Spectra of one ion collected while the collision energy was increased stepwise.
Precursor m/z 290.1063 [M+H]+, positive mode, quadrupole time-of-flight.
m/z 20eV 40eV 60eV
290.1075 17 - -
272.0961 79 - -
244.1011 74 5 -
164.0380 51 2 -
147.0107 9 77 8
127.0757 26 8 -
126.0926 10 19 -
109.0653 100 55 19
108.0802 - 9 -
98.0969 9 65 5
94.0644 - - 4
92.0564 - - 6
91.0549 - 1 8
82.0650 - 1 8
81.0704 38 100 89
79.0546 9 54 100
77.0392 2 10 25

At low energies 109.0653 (C7H9O+) dominates the spectrum; 79.0546 (C6H7+) does so at high energies.
1. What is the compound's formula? C12H19NO5S
2. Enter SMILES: O=C(O)C(CNC(=O)C1CCCS1(=O)=O)CC1CC1
3. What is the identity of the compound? 2-(cyclopropylmethyl)-3-[(1,1-dioxo-1lambda6-thiolan-2-yl)formamido]propanoic acid
